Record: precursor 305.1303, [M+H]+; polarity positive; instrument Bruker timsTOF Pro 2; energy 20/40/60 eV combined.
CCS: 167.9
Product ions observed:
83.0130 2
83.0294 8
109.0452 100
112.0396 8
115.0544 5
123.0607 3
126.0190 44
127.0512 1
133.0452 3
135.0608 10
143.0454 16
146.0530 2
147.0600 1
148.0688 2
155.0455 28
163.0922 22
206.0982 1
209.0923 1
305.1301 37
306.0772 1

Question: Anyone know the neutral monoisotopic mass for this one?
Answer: 304.1223
Question: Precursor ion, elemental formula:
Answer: C16H18FN2O3+
Question: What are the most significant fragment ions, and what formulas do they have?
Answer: 163.0922 C11H12F+; 155.0455 C6H7N2O3+; 143.0454 C5H7N2O3+; 126.0190 C5H4NO3+; 109.0452 C7H6F+
Question: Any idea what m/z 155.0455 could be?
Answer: C6H7N2O3+
Question: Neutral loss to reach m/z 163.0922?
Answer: C5H6N2O3
Question: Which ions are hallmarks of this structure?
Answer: 109.0452 = fluorobenzyl
Question: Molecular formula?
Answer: C16H17FN2O3
Question: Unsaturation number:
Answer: 9
Question: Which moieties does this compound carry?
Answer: amide, alcohol, benzene ring, pyrrolidine, aryl fluoride
Question: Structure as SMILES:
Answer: O=C(c1cc(CO)on1)N1CCCC1Cc1ccc(F)cc1
